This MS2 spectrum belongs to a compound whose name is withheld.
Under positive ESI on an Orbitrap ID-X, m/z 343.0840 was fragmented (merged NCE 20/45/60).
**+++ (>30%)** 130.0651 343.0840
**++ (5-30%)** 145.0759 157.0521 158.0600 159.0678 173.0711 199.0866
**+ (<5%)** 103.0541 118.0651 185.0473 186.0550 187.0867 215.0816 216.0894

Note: [M+H]+ assumed; M = 343.0840 - 1.0073 = 342.0767 Da.
48 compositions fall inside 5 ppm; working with C18H15ClN2O3 (-1.2 ppm; RDBE 12).
The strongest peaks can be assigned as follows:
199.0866 C12H11N2O+, loss of C6H5ClO2
187.0867 C11H11N2O+, loss of C7H5ClO2
186.0550 C11H8NO2+, loss of C7H8ClNO
173.0711 C10H9N2O+, loss of C8H7ClO2
158.0600 C10H8NO+, loss of C8H8ClNO2
145.0759 C9H9N2+, loss of C9H7ClO3
130.0651 C9H8N+, loss of C9H8ClNO3
Bond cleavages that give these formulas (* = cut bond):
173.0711 *NCc1cccnc1-c1ccco1
158.0600 *Cc1cccnc1-c1ccco1
Taken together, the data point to O=C(COc1ccc(Cl)cc1)NCc1cccnc1-c1ccco1 (C18H15ClN2O3).
